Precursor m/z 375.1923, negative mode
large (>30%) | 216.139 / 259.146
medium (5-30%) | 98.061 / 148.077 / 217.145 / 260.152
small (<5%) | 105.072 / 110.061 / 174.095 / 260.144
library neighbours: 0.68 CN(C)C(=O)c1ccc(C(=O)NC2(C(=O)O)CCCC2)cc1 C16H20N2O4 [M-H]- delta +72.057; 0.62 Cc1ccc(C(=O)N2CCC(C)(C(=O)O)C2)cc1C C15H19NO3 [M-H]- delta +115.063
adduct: [M+HCOO]-
formula: C19H26N2O3
precursor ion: C20H27N2O5-
fragments: 259.146 C15H19N2O2-; 216.139 C14H18NO-; 148.077 C9H10NO-; 98.061 C5H8NO-
smiles: C1(O)CC(NC(=O)C2CCCN(C(=O)c3cc(C)cc(C)c3)C2)C1
instrument: Bruker timsTOF Pro 2
collision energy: 40 eV
ccs: 194.4
